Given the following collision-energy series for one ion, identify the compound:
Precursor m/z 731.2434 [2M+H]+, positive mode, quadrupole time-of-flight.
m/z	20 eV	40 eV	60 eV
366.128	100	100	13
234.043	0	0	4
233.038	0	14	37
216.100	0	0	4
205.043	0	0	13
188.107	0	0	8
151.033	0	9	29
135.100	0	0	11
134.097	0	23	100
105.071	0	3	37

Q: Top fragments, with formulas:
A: 205.043 C10H9N2OS+, 151.033 C7H7N2S+, 134.097 C9H12N+, 105.071 C8H9+
Q: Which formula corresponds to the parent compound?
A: C20H19N3O2S
Q: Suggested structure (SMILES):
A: O=C(Nc1ccc2scnc2c1)C1CC(=O)N(CCc2ccccc2)C1
